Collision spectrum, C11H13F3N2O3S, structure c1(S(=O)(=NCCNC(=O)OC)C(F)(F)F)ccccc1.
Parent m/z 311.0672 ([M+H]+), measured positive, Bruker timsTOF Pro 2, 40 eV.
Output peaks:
mz         I
78.0474    2
93.0578    2
97.0115    8
102.0557   100
106.0662   4
109.0118   3
125.0062   23
210.0195   2
